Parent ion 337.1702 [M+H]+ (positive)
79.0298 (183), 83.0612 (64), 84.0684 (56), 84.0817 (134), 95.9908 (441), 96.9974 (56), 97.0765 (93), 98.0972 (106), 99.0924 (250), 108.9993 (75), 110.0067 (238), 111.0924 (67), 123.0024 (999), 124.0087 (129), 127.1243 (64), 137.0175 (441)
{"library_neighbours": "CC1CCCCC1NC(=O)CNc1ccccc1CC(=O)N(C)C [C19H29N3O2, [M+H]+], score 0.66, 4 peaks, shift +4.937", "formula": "C16H24N4O2S", "smiles": "CC(C)N1CCN(CCCn2c(-c3cccs3)noc2=O)CC1", "instrument": "Bruker timsTOF Pro 2", "collision_energy": "60 eV", "ccs": "172.2"}
